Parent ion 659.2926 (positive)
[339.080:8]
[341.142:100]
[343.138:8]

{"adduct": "[2M+Na]+", "neutral_mass": "318.1514", "formula": "C16H22N4OS", "fragments": "341.142 C16H22N4NaOS+", "instrument": "Bruker timsTOF Pro 2", "collision_energy": "20 eV", "ccs": "239.0"}
